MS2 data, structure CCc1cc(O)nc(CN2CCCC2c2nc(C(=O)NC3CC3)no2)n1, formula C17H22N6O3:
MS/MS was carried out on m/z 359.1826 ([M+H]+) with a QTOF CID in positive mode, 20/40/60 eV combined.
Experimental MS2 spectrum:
  82.065/20% (C5H8N+)
  109.076/2% (C6H9N2+)
  138.079/5%
  206.129/100% (C11H16N3O+)
  359.183/5% (C17H23N6O3+)
CCS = 185.5
